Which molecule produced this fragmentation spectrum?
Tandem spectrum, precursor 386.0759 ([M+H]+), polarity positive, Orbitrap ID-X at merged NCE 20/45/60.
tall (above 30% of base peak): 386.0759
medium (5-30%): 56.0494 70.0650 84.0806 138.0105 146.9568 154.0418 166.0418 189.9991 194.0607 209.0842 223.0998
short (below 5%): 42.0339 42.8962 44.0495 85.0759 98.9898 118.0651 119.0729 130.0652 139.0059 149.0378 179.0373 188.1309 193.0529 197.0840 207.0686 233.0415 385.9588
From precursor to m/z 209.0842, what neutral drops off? C5H7NO2S2. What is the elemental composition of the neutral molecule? C16H20ClN3O2S2. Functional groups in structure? tertiary amine, aniline nitrogen, sulfonamide, benzene ring, piperazine, thiophene, aryl chloride. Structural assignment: O=S(=O)(NCCN1CCN(c2ccc(Cl)cc2)CC1)c1cccs1.
